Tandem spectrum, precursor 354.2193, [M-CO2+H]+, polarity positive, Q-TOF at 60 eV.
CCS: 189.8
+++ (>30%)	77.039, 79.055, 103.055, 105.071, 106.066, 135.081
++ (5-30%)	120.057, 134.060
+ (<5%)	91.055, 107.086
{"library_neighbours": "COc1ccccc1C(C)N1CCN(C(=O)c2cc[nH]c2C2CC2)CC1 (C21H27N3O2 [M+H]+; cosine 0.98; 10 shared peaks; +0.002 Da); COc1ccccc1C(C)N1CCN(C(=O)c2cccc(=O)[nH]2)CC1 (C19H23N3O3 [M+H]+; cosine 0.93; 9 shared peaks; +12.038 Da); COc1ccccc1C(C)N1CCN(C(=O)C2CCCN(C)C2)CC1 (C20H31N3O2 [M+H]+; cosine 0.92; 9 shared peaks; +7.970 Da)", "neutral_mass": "397.2035", "formula": "C19H31N3O4S", "fragments": "106.066 C7H8N+, 105.071 C8H9+, 103.055 C8H7+, 79.055 C6H7+, 77.039 C6H5+", "diagnostic_ions": "91.055 = benzyl/tropylium, 77.039 = phenyl", "rdbe": "6", "smiles": "CC(C)NS(=O)(=O)Cc1ccc(CNC(=O)N2CCC(C)OC(C)C2)cc1"}
